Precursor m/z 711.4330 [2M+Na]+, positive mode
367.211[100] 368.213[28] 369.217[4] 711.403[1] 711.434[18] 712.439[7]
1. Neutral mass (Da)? 344.2212
2. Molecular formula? C19H28N4O2
3. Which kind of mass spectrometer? Bruker timsTOF Pro 2
4. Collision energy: 20 eV
5. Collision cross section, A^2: 259.4
